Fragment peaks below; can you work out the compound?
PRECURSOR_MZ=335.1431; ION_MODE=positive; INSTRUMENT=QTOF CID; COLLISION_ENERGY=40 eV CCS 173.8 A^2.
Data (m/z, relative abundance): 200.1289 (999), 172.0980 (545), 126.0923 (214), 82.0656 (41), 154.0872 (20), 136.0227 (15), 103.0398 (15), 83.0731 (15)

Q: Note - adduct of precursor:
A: [M+H]+
Q: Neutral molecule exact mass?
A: 334.1351
Q: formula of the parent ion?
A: C17H23N2O3S+
Q: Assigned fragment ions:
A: 200.1289 C10H18NO3+, 172.0980 C8H14NO3+, 126.0923 C7H12NO+
Q: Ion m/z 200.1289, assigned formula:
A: C10H18NO3+
Q: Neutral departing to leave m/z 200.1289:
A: C7H5NS
Q: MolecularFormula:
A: C17H22N2O3S
Q: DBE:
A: 8
Q: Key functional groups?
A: ester; alcohol; tertiary amine; benzene ring; pyrrolidine; thiazole
Q: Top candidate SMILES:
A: CCOC(=O)C(C)(O)CN1CCCC1c1nc2ccccc2s1
